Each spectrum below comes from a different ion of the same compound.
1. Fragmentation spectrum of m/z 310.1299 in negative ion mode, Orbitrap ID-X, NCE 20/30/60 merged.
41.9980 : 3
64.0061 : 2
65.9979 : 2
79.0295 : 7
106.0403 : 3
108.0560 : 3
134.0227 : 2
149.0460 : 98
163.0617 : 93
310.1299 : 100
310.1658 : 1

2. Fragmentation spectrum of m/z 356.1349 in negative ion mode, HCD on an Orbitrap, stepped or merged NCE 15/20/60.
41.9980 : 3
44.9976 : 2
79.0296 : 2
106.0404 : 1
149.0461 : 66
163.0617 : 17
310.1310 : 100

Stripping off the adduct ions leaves 311.1372 from 310.1299 as [M-H]-; 311.1367 from 356.1349 as [M+HCOO]-.
{"formula": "C16H17N5O2", "fragments": "from the [M+HCOO]- precursor, 163.0617 C7H7N4O-; 149.0461 C6H5N4O-", "smiles": "Cc1ccc(NC(=O)Cn2cnc3c(cnn3C)c2=O)cc1C"}
